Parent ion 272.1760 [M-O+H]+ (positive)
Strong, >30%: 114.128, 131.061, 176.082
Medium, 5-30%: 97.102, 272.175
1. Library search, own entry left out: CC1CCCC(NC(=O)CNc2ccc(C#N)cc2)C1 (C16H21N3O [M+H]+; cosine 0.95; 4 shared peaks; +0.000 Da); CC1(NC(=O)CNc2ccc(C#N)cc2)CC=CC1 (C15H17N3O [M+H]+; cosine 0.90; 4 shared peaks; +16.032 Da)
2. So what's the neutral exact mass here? 287.1634
3. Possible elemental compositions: C8H23ClFN7O (-0.1 ppm), C16H21N3O2 (+0.9 ppm), C15H26ClNO2 (-5.5 ppm); 14 CHNOPSFCl formulas within 10 ppm
4. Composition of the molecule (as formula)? C16H21N3O2
5. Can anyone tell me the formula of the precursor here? C16H22N3O+
6. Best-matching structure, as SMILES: O=C(NCc1ccccn1)C1CCCN(C(=O)C2CC2)C1
7. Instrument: Bruker timsTOF Pro 2
8. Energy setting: 20 eV
9. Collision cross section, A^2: 177.7
